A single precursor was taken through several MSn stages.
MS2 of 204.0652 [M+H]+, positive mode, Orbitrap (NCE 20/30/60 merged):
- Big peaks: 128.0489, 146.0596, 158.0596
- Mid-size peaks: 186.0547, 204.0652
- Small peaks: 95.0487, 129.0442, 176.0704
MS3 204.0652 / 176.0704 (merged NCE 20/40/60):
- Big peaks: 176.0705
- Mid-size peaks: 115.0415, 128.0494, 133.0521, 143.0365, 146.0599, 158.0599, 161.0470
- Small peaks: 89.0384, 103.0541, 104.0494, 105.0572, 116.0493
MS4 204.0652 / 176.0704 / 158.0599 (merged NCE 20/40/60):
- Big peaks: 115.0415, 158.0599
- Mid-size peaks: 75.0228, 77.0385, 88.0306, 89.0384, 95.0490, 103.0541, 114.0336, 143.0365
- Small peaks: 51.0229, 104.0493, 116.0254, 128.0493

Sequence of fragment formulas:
C11H10NO3+, minus CO gives C10H10NO2+, minus H2O gives C10H8NO+
1. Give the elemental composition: C11H9NO3
2. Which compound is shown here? 2-(1-OXOISOQUINOLIN-2(1H)-YL)ACETIC ACID
3. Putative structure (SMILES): O=C(O)Cn1ccc2ccccc2c1=O
